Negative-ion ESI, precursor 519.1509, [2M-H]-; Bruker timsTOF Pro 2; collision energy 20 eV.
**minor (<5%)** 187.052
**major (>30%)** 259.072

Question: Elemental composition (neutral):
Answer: C13H12N2O4
Question: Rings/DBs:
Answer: 9
Question: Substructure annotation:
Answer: carboxylic acid, amide, benzene ring, pyridine
Question: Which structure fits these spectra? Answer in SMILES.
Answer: O=C(O)CCNC(=O)c1cc2ccccc2c(=O)[nH]1
